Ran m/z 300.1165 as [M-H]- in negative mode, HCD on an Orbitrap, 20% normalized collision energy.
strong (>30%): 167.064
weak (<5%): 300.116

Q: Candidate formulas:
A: C13H17F2N3O3 (-0.1 ppm), C15H21ClFNO2 (-2.4 ppm), C16H19N3OS (-3.7 ppm), C8H21ClFN7S (-4.6 ppm); 17 CHNOPSFCl formulas within 5 ppm
Q: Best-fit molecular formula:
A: C16H19N3OS
Q: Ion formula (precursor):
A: C16H18N3OS-
Q: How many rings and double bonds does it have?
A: 9
Q: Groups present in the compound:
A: urea; benzene ring; thiazole
Q: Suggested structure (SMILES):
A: c1(NC(=O)Nc2nc3c(s2)CC(C)CC3)ccc(C)cc1
